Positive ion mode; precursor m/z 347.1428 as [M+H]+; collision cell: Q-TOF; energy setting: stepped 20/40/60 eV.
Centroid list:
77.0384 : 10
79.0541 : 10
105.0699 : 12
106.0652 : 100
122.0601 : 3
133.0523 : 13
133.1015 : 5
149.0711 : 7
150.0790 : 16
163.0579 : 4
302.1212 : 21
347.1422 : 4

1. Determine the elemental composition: C18H22N2O3S
2. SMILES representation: CCc1cccc(CC)c1S(=O)(=O)Nc1ccc(CC(N)=O)cc1
3. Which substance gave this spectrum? 2-[4-(2,6-diethylbenzenesulfonamido)phenyl]acetamide
